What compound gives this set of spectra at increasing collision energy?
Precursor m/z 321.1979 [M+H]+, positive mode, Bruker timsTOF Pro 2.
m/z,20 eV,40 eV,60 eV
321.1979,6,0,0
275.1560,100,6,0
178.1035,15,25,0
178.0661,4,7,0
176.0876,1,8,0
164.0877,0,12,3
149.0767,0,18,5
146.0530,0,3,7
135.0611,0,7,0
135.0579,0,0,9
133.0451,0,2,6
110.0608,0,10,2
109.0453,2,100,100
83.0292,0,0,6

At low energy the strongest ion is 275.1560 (C16H20FN2O+), but at high energy 109.0453 (C7H6F+) outgrows it.
{"fragments": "275.1560 C16H20FN2O+; 178.1035 C11H13FN+; 164.0877 C10H11FN+; 149.0767 C10H10F+; 109.0453 C7H6F+", "formula": "C18H25FN2O2", "smiles": "CCOC(C(=O)N1CCC(c2ccc(F)cc2)C(N)C1)C1CC1"}
